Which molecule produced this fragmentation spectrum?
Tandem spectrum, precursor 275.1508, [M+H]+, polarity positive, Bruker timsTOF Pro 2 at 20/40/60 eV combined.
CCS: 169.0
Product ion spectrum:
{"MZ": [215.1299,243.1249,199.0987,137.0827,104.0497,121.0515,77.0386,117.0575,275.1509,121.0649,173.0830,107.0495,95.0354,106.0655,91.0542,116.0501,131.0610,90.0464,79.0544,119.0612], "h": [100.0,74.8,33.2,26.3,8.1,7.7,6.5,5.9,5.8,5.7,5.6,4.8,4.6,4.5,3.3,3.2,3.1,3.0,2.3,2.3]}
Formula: C14H18N4O2. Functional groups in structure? amide, methoxy, benzene ring. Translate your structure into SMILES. COC(C(=O)Nc1nnc(C(C)C)[nH]1)c1ccccc1.
